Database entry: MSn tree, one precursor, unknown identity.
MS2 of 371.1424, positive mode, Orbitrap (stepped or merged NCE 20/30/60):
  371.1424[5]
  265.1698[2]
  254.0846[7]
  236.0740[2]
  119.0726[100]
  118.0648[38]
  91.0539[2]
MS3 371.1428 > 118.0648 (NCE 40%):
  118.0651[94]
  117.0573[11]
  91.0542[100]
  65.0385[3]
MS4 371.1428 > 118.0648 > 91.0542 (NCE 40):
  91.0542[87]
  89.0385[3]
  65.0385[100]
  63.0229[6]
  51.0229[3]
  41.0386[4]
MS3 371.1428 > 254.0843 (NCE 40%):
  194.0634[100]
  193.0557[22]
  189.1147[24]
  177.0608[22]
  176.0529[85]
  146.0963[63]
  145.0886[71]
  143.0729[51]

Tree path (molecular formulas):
C20H23N2O3S+ -(C12H15NO3S)-> C8H8N+ -(CHN)-> C7H7+
C20H23N2O3S+ -(C8H7N)-> C12H16NO3S+
Ionization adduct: [M+H]+. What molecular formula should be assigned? C20H22N2O3S. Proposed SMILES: CC(=O)N1CCc2ccc(S(=O)(=O)N3CCc4ccccc43)cc2CC1. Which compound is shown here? 1-[7-(2,3-dihydro-1H-indole-1-sulfonyl)-2,3,4,5-tetrahydro-1H-3-benzazepin-3-yl]ethan-1-one.
